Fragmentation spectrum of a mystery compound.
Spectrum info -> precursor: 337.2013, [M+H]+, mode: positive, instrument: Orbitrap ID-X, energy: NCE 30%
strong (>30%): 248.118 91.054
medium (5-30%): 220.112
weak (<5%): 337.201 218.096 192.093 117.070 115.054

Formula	C20H24N4O
Smiles	CC(C)(CO)NCc1nn(Cc2ccccc2)nc1-c1ccccc1
